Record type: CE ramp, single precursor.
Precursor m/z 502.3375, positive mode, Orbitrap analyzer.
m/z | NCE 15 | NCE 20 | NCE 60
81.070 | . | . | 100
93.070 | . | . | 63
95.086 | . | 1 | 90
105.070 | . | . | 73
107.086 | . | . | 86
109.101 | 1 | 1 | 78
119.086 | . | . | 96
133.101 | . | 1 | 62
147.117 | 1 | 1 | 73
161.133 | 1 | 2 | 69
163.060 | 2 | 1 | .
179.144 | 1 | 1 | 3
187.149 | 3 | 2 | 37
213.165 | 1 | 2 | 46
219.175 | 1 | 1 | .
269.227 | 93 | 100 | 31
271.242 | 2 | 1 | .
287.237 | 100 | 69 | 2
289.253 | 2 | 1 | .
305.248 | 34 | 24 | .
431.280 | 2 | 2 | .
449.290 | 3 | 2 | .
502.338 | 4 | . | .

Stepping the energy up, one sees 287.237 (C20H31O+) lose its lead to 81.070 (C6H9+).
adduct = [M+NH4]+
fragments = 305.248 C20H33O2+, 287.237 C20H31O+, 269.227 C20H29+, 213.165 C16H21+, 187.149 C14H19+, 161.133 C12H17+, 147.117 C11H15+, 133.101 C10H13+
formula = C26H44O8
class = Lipids and lipid-like molecules > Prenol lipids > Terpene glycosides
smiles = C=C1C(OC2OC(CO)C(O)C(O)C2O)CC2C(C)(C)C(O)CCC2(C)C1CCC(C)=CCO
reported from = Acanthospermum hispidum
